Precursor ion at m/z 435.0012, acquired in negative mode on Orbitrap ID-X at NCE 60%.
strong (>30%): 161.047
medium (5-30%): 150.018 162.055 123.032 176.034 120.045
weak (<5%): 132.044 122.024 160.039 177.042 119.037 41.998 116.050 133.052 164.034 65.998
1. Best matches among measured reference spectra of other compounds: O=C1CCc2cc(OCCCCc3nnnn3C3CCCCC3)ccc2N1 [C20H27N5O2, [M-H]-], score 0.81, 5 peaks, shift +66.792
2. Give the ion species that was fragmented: [M-H]-
3. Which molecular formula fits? C18H17BrN2O4S
4. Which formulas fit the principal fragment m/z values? 162.055 C9H8NO2-, 161.047 C9H7NO2-, 160.039 C9H6NO2-, 132.044 C8H6NO-, 120.045 C7H6NO-
5. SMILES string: Cc1cc2c(cc1S(=O)(=O)N1CCCc3cc(Br)ccc31)NC(=O)CO2
